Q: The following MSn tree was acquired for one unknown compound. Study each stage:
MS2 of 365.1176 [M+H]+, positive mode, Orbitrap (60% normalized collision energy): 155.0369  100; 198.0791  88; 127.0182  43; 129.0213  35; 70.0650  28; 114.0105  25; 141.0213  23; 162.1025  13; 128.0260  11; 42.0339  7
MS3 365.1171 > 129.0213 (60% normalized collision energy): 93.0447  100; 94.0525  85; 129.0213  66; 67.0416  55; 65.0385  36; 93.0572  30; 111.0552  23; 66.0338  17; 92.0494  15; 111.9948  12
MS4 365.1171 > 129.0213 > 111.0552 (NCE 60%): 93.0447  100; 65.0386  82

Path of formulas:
C17H19ClFN4O2+ -(C12H13FN2O2)-> C5H6ClN2+
Formula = C17H18ClFN4O2
Smiles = Fc1cc(NC(=O)N2CCN(c3ccncc3Cl)CC2)ccc1OC
